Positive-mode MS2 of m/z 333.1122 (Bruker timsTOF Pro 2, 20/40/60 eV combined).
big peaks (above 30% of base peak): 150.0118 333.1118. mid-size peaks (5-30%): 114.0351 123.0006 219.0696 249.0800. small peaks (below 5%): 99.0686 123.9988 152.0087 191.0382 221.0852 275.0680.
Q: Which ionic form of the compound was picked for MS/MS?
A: [M+H]+
Q: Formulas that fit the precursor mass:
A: C11H20ClF3N4S (0.0 ppm), C13H18ClFN4O3 (-0.7 ppm), C16H17ClN4O2 (+2.8 ppm), C11H25O7PS (-2.8 ppm), C9H22ClN4O5P (+9.9 ppm); 82 CHNOPSFCl formulas within 10 ppm
Q: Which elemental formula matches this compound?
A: C16H17ClN4O2
Q: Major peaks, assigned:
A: 249.0800 C13H14ClN2O+, 219.0696 C12H12ClN2+, 150.0118 C8H5ClN+, 123.0006 C7H4Cl+, 114.0351 C8H4N+
Q: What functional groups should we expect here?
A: tertiary amine; nitrile; benzene ring; morpholine; aryl chloride
Q: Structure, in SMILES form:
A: Cc1noc(C2CN(Cc3ccc(Cl)cc3C#N)CC(C)O2)n1
Q: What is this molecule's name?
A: 5-chloro-2-{[(2R,6R)-2-methyl-6-(3-methyl-1,2,4-oxadiazol-5-yl)morpholin-4-yl]methyl}benzonitrile
